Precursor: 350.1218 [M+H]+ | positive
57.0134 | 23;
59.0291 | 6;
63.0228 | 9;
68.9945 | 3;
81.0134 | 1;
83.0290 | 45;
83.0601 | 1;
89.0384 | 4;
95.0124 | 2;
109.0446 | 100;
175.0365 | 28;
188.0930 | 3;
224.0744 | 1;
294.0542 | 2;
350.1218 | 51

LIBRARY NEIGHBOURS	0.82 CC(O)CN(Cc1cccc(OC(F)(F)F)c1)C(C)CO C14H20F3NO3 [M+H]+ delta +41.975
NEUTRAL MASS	349.1150
FORMULA	C16H14F3N5O
SMILES	n1cnc(NCc2ccccc2OC(F)(F)F)cc1-n1cc(C)cn1
NAME	6-(4-methyl-1H-pyrazol-1-yl)-N-{[2-(trifluoromethoxy)phenyl]methyl}pyrimidin-4-amine
INSTRUMENT	Orbitrap ID-X, MSn scans merged into one pseudo-MS2
COLLISION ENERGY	stepped or merged NCE 20/40/45/60
